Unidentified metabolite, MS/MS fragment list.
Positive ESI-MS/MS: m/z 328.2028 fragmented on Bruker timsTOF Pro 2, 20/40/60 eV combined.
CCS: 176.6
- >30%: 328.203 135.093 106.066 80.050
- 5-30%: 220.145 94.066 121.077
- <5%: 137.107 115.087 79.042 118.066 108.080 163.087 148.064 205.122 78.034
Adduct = [M+H]+
Formula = C19H25N3O2
Name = 3-methyl-1-[2-(4-methylphenoxy)propyl]-3-[1-(pyridin-4-yl)ethyl]urea
Smiles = Cc1ccc(OC(C)CNC(=O)N(C)C(C)c2ccncc2)cc1
